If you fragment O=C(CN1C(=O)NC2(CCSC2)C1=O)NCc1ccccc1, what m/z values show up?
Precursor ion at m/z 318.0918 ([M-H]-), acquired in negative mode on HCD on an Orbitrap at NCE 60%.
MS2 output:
mz: 41.998; 84.009; 85.011; 99.986; 122.024; 139.051; 171.023; 189.066
abundance: 1000; 54; 289; 66; 58; 127; 59; 97
label: CNO-; C3H2NO2-; C4H5S-; C3H2NOS-; C6H4NO2-; C6H7N2O2-; C6H7N2O2S-; C10H9N2O2-
